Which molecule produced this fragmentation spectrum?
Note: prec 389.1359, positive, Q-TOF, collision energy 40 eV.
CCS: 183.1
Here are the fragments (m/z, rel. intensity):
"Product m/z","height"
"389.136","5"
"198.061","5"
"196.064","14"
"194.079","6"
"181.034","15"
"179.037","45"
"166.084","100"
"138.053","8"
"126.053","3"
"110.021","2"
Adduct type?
[M+H]+
neutral_monoisotopic_mass:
388.1278
Best-matching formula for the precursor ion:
C17H21ClF3N4O+
Assign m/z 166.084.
C7H11F3N+
What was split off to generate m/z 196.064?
C8H10F3NO
What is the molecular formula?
C17H20ClF3N4O
Hydrogen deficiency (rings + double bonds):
8
What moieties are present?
amide; tertiary amine; benzene ring; piperidine; imidazole; trifluoromethyl; aryl chloride
Please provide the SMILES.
Cn1c(CNC(=O)C2CCCN(CC(F)(F)F)C2)nc2cccc(Cl)c21
